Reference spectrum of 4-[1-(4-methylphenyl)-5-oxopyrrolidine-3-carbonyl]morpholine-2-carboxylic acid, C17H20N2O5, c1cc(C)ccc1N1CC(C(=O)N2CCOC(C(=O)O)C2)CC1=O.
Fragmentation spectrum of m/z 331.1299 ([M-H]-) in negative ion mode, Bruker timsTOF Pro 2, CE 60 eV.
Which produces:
#|m/e|Abund [%]
1|98.024|21
2|106.068|13
3|124.041|7
4|130.051|100
5|160.077|11
6|168.065|19
7|200.078|5
